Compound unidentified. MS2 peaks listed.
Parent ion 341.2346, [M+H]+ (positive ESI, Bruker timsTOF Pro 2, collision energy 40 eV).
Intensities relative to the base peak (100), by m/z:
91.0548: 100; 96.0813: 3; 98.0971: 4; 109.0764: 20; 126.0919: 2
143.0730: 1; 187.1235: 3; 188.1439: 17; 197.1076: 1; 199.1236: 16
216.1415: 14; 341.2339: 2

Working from [M+H]+: M = 341.2346 - 1.0073 = 340.2273 Da.
Only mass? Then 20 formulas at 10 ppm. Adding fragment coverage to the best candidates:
C17H29FN4O2 -0.4 ppm, 82%
C20H28N4O +3.0 ppm, 92%
C17H32N4OS -6.9 ppm, 89%
C13H25FN10 +7.5 ppm, 82%
The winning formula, C20H28N4O, shows a +3.0 ppm deviation and RDBE 9.
Proposed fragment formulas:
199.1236 C13H15N2+, loss of C7H14N2O
188.1439 C13H18N+, loss of C7H11N3O
109.0764 C6H9N2+, loss of C14H20N2O
98.0971 C6H12N+, loss of C14H17N3O
91.0548 C7H7+, loss of C13H22N4O; benzyl/tropylium
Proposed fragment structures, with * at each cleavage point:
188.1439 *C1(C)CCN(Cc2ccccc2)CC1
109.0764 *Cc1cc(C)nn1C
98.0971 *N1CCC(*)(C)CC1
91.0548 *Cc1ccccc1
Conclusion: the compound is c1(CNC(=O)C2(C)CCN(Cc3ccccc3)CC2)cc(C)nn1C, formula C20H28N4O.
